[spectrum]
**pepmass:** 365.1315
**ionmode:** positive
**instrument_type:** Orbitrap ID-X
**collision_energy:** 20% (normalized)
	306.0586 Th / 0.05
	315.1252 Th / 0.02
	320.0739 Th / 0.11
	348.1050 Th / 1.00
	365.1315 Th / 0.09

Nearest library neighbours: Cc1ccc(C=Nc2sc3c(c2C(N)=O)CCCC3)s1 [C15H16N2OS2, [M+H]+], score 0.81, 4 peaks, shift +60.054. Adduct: [M+H]+. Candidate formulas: C11H24ClF2N4O3P (-0.1 ppm), C21H20N2O2S (-0.9 ppm), C14H25F4O2PS (-1.9 ppm); 52 CHNOPSFCl formulas within 5 ppm. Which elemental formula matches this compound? C21H20N2O2S. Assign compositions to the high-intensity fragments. 348.1050 C21H18NO2S+; 320.0739 C19H14NO2S+; 306.0586 C18H12NO2S+. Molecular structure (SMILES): Cc1cc(O)c(-c2ccc(C(C)CN)cc2)c2c1[nH]c(=O)c1sccc12.
